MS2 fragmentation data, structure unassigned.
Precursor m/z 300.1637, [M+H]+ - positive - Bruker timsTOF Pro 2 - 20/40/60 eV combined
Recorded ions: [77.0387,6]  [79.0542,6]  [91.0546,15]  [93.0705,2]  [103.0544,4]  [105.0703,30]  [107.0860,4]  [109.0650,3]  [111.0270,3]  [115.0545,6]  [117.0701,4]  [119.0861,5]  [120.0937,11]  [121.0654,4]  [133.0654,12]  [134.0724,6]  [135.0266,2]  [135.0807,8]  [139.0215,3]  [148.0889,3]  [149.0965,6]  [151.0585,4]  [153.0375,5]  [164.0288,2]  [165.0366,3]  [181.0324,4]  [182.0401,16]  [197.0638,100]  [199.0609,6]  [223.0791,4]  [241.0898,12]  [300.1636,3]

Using [M+H]+, the arithmetic 300.1637 - 1.0073 gives 299.1564 Da for M.
Mass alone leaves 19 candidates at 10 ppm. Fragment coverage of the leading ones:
C13H19F2N5O +2.2 ppm, 83%
C15H25NO3S +3.0 ppm, 92%
C16H18FN5 +6.0 ppm, 76%
Unlike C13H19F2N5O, C15H25NO3S can explain m/z 151.0585, namely as C9H11S+.
Formula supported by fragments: C15H25NO3S, +3.0 ppm, RDBE 4.
The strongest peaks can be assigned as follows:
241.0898 C12H17O3S+, loss of C3H9N
197.0638 C10H13O2S+, loss of C5H13NO
182.0401 C9H10O2S+, loss of C6H16NO
133.0654 C9H9O+, loss of C6H17NO2S
120.0937 C9H12+, loss of C6H14NO3S
105.0703 C8H9+, loss of C7H17NO3S
91.0546 C7H7+, loss of C8H19NO3S; benzyl/tropylium
Cleavage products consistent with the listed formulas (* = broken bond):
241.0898 *S(=O)(=O)c1cc(C(C)C)c(C)cc1OCC
197.0638 *c1cc(C)c(C(C)C)cc1S(*)(=O)=O
133.0654 *c1cc(*)c(OCC)cc1C
The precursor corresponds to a C15H25NO3S species with structure CCCNS(=O)(=O)c1cc(C(C)C)c(C)cc1OCC.
